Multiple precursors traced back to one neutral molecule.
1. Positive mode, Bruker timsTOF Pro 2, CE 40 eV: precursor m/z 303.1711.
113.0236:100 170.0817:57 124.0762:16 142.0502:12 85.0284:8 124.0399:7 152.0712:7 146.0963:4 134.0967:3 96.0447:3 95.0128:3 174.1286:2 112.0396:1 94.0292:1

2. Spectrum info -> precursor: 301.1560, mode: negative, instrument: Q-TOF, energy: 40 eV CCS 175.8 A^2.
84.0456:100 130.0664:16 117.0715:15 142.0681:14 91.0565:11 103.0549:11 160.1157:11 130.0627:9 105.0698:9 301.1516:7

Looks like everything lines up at 302.1638 from 303.1711 as [M+H]+, 302.1633 from 301.1560 as [M-H]- neutral.
Question: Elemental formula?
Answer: C17H22N2O3
Question: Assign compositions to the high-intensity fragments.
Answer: from the [M-H]- precursor, 142.0681 C10H8N-; 130.0664 C9H8N-; 117.0715 C9H9-; 91.0565 C7H7-; 84.0456 C4H6NO-
Question: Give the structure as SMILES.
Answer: O=C(O)C1CC1C(=O)NCCCN1CCc2ccccc2C1
